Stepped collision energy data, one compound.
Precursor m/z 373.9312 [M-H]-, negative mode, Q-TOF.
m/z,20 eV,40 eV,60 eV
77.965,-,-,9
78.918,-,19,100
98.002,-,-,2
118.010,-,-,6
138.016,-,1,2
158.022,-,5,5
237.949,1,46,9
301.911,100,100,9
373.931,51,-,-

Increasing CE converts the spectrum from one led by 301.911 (C7H4BrF3NO2S-) to one led by 78.918 (Br-).
FRAGMENTS	301.911 C7H4BrF3NO2S-, 78.918 Br-
FORMULA	C10H9BrF3NO4S
SMILES	O=C(O)CCNS(=O)(=O)c1cc(Br)cc(C(F)(F)F)c1
